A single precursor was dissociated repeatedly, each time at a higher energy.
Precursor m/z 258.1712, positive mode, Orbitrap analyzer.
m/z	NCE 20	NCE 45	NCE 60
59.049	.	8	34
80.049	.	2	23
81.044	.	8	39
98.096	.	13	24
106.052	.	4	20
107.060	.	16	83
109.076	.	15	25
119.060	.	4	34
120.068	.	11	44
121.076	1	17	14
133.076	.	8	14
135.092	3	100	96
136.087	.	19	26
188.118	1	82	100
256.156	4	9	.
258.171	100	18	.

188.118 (C11H14N3+) becomes the base peak at high energy, while 258.171 (C14H20N5+) holds that role at low energy.
Question: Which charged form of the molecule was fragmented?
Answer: [M+H]+
Question: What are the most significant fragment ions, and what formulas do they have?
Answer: 188.118 C11H14N3+, 136.087 C7H10N3+, 135.092 C8H11N2+, 133.076 C8H9N2+, 121.076 C7H9N2+, 120.068 C7H8N2+, 119.060 C7H7N2+, 109.076 C6H9N2+
Question: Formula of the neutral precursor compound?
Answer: C14H19N5
Question: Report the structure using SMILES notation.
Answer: Cc1cnc(C)c(N2CCC(c3ncc[nH]3)CC2)n1
